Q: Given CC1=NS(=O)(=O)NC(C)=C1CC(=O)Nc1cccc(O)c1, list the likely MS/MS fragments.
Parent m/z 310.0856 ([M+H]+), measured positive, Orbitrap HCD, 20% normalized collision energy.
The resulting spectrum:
>30%	110.060,173.038,201.033,230.129,310.086
5-30%	79.021,109.076,134.060,189.102,229.097,231.113,292.075
<5%	96.081,136.039,161.005,190.086
